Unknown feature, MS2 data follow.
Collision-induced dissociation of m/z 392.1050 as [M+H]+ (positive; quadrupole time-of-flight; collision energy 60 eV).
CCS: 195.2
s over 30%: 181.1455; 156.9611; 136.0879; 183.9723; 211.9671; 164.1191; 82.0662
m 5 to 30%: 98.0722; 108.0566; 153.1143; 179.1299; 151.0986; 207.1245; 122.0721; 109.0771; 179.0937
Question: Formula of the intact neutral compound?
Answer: C18H19Cl2N5O
Question: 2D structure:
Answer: CCn1cnnc1C1CCN(C(=O)c2cc3c(Cl)c(Cl)ccc3[nH]2)CC1
